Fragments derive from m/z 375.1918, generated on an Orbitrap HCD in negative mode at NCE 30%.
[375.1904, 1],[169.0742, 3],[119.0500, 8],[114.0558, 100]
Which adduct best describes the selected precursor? [M-H]-. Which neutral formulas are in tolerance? C18H30F2N2O2S (-1.4 ppm), C20H28N2O5 (-2.0 ppm), C20H34ClFOS (-3.2 ppm); 29 CHNOPSFCl formulas within 5 ppm. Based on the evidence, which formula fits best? C20H28N2O5. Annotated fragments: 119.0500 C8H7O-; 114.0558 C5H8NO2-. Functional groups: carboxylic acid; amide; alcohol; benzene ring; pyrrolidine. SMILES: CC(C)C(C(=O)N1CCCC1C(=O)O)N(C)C(=O)C(O)Cc1ccccc1.
